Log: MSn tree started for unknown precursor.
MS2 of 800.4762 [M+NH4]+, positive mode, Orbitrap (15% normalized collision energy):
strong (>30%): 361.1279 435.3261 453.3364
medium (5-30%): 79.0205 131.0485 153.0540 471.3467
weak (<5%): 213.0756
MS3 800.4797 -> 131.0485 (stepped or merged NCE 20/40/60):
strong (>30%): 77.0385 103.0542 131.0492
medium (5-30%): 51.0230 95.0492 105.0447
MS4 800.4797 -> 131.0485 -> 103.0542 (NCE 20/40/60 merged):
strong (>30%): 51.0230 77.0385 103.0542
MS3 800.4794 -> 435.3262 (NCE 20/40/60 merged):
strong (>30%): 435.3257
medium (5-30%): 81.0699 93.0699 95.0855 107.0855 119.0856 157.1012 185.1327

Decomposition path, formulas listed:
C41H70NO14+ -(C11H27NO12)-> C30H43O2+
Formula: C41H66O14
Class: Lipids and lipid-like molecules > Steroids and steroid derivatives > Steroidal glycosides
Smiles: CC(=CCCC(C)C1CC(O)C2(C)C3CCC4C(C)(C)C(OC5OCC(O)C(O)C5OC5OC(CO)C(O)C(O)C5O)CCC45CC35CC(O)C12C)C(=O)O
